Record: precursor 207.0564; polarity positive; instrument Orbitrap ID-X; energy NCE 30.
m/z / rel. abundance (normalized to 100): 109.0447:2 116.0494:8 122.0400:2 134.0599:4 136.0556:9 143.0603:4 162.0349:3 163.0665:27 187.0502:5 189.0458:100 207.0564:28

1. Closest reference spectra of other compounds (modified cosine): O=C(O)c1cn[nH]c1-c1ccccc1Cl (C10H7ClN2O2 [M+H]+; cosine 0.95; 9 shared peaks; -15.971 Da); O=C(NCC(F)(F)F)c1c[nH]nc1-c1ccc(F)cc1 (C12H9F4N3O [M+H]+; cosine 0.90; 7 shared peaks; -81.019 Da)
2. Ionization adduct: [M+H]+
3. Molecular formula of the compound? C10H7FN2O2
4. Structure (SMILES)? O=C(O)c1cn[nH]c1-c1ccccc1F
5. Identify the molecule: 3-(2-FLUOROPHENYL)-1H-PYRAZOLE-4-CARBOXYLIC ACID
